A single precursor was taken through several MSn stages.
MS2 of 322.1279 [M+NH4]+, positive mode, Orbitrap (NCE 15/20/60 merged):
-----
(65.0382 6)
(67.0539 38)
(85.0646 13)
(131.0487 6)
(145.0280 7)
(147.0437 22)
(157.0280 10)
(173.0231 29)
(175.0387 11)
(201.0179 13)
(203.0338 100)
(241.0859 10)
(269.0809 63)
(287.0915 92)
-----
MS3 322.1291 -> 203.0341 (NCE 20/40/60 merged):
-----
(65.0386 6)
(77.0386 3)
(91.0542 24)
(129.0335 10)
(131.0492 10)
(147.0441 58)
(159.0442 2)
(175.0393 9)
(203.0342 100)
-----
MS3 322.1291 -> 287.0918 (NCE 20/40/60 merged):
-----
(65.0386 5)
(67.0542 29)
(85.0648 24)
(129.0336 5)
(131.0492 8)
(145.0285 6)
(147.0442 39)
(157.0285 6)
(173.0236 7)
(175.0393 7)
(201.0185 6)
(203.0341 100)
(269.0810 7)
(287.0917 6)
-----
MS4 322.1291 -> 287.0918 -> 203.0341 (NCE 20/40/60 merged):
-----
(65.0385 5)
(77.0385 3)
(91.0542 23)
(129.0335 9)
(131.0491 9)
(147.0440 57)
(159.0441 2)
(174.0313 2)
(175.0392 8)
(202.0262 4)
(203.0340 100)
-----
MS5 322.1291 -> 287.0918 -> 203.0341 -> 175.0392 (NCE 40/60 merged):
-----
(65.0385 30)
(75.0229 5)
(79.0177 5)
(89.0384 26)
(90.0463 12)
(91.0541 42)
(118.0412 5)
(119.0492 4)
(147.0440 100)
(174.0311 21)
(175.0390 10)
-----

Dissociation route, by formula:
C16H20NO6+ -(C5H13NO2)-> C11H7O4+
C16H20NO6+ -(H5NO)-> C16H15O5+ -(C5H8O)-> C11H7O4+ -(CO)-> C10H7O3+
- Which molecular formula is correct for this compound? C16H16O6
- To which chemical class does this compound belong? Coumarins and derivatives / Furanocoumarins
- Name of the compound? Heraclenol
- Molecular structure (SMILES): CC(C)(O)C(O)COc1c2occc2cc2ccc(=O)oc12
